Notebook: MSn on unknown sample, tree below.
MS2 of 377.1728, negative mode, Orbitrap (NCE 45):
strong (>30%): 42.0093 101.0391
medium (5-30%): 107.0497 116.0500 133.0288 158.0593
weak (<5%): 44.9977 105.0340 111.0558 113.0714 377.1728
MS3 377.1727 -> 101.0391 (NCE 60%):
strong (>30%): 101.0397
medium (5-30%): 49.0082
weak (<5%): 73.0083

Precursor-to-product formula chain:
C20H21N6O2- -(C12H16N6O2)-> C8H5-
How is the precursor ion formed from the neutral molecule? [M-H]-. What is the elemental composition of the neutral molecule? C20H22N6O2. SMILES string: O=C(OCc1ccccc1)N1CCN(C(c2ccccc2)c2nn[nH]n2)CC1.
